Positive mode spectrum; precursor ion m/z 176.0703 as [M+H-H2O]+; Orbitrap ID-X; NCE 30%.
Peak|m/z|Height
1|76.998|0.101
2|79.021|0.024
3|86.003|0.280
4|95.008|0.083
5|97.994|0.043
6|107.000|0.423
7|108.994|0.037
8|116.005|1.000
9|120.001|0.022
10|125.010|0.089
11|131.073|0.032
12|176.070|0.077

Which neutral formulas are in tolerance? C8H13F2NS (-0.5 ppm), C10H11NO3 (-1.6 ppm), C5H12ClN5O (+2.9 ppm)
Anyone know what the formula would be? C10H11NO3
Which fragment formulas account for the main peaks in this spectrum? 131.073 C9H9N+
Assigned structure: n1ccc(C(=O)O)cc1C1CCCO1
